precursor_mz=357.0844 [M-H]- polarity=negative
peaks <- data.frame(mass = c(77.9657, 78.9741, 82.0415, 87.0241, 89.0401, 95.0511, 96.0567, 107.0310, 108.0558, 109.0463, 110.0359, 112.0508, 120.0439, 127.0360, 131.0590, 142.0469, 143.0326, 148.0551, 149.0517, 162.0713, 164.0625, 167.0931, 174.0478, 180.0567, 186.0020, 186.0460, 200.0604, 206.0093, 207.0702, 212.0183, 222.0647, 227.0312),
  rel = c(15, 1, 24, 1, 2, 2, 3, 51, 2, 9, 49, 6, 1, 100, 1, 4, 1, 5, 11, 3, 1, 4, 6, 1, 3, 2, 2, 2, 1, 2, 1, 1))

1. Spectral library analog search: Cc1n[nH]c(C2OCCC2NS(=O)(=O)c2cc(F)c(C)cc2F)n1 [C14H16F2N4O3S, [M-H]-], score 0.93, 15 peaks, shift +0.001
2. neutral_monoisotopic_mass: 358.0911
3. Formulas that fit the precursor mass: C14H16F2N4O3S (+1.6 ppm), C16H17ClF6 (-1.7 ppm), C9H17ClF2N8OS (+3.9 ppm), C20H17F2O2P (-4.9 ppm); 125 CHNOPSFCl formulas within 10 ppm
4. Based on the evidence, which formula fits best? C14H16F2N4O3S
5. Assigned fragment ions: 127.0360 C7H5F2-, 110.0359 C4H4N3O-, 109.0463 C7H6F-, 82.0415 C3H4N3-, 77.9657 NO2S-
6. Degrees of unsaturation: 8
7. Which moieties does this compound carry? sulfonamide; benzene ring; aryl fluoride
8. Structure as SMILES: Cc1n[nH]c(C2OCCC2NS(=O)(=O)c2ccc(C)c(F)c2F)n1
9. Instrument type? Bruker timsTOF Pro 2
10. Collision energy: 60 eV
11. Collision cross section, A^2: 176.3
